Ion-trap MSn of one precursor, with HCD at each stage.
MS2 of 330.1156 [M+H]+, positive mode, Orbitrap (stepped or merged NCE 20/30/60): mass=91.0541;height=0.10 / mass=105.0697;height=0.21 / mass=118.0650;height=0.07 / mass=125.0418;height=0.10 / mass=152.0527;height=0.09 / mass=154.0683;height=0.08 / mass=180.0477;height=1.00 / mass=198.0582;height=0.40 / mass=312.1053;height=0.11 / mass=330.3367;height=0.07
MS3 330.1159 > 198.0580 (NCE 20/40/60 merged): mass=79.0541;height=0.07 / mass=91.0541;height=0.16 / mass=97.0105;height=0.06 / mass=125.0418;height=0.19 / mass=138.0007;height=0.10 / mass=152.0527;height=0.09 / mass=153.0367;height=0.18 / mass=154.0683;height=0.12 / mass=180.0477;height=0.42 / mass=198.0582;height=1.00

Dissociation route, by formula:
C18H20NO3S+ -(C9H8O)-> C9H12NO2S+
Which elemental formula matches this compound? C18H19NO3S. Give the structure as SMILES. c1(C(=O)O)c(NC(=O)CCc2ccccc2)sc2c1CCCC2.
